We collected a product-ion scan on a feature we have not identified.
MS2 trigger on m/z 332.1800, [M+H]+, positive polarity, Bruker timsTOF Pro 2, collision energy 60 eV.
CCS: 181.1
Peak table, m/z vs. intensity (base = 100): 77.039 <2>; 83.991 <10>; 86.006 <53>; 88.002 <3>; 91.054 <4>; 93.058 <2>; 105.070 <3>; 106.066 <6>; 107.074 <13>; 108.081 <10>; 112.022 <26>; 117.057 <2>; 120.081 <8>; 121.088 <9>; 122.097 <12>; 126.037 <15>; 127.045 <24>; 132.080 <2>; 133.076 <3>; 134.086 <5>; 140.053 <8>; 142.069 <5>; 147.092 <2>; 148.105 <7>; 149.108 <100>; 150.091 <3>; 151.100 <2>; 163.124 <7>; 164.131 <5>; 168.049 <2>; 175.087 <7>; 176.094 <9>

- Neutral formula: C18H25N3OS
- Title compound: 2-tert-butyl-N-[4-(dimethylamino)-2,6-dimethylphenyl]-1,3-thiazole-5-carboxamide
- SMILES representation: Cc1cc(N(C)C)cc(C)c1NC(=O)c1cnc(C(C)(C)C)s1
